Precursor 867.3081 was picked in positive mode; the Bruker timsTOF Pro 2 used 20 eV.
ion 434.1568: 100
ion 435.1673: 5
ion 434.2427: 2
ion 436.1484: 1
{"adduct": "[2M+H]+", "formula": "C21H27N3O3S2"}
